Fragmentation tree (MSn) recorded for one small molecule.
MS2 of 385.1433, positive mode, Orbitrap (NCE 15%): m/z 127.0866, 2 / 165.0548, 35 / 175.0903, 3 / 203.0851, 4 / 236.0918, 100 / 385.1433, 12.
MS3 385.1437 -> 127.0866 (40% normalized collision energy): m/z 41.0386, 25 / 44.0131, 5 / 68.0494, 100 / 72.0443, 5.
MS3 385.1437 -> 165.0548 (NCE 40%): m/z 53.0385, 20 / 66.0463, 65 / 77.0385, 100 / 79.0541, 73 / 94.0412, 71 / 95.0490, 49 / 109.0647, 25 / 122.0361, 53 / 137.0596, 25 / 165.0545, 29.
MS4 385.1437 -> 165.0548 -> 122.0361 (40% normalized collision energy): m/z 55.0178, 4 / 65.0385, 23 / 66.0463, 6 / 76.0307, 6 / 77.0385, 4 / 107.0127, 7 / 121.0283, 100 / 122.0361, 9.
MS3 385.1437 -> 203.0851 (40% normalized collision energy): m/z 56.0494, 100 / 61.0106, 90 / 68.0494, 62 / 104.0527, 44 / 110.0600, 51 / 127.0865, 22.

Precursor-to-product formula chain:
C17H25N2O6S+ -(C11H14O5S)-> C6H11N2O+
C17H25N2O6S+ -(C8H16N2O3S)-> C9H9O3+ -(C2H3O)-> C7H6O2+
C17H25N2O6S+ -(C9H10O4)-> C8H15N2O2S+
Q: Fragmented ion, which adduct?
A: [M+H]+
Q: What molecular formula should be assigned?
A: C17H24N2O6S
Q: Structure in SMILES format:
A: COc1ccc(C(=O)NCCC(=O)NC(CCSC)C(=O)O)cc1OC
